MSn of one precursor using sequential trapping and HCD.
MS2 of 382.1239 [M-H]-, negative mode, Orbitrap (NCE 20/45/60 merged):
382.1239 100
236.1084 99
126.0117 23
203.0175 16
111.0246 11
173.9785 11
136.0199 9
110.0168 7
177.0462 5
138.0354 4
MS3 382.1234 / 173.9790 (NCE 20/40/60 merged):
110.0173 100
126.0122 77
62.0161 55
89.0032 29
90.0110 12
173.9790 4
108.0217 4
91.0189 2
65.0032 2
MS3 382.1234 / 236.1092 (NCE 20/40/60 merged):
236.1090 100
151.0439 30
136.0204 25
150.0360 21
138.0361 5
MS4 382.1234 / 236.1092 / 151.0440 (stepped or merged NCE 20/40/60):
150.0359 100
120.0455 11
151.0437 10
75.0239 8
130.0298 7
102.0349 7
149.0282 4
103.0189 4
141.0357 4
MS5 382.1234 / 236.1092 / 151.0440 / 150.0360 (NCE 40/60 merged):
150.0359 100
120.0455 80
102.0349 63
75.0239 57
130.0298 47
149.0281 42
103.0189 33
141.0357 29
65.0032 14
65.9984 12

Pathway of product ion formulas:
C17H21FN3O4S-, minus C11H18N3O gives C6H3FO3S-
formula: C17H22FN3O4S
smiles: CCOc1ccc(S(=O)(=O)Nc2cnn(CC3CCOCC3)c2)cc1F
